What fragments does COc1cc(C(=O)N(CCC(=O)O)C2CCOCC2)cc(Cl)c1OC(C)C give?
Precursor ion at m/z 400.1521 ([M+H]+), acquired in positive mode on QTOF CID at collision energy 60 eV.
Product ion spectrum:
|mass|Relative intensity %|
|:-:|:-:|
|79.019|4|
|93.035|3|
|94.042|4|
|111.000|4|
|129.011|24|
|141.983|15|
|157.006|43|
|185.000|100|
Collision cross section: 196.3
